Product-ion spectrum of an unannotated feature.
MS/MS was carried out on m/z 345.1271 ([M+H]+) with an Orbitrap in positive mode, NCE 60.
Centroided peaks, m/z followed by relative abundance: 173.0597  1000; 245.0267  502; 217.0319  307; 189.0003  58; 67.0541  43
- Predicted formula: C18H20N2O3S
- List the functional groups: amide; primary amine; benzene ring; thiophene
- Identify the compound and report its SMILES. c1(-c2ccc(C(=O)NCC(N)C3CC3)s2)ccc2c(c1)OCCO2
